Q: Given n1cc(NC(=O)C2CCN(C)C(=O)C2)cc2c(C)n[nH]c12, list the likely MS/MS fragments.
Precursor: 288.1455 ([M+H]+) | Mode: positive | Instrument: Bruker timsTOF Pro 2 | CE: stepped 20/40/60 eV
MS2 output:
strong (>30%): 140.071 [C7H10NO2+] 149.083 [C7H9N4+] 288.146 [C14H18N5O2+]
medium (5-30%): 112.076 [C6H10NO+] 175.062 [C8H7N4O+] 257.104 [C13H13N4O2+] 270.136 [C14H16N5O+]
weak (<5%): 81.045 [C4H5N2+] 84.081 [C5H10N+] 94.066 [C6H8N+] 108.056 122.060 [C7H8NO+] 148.075
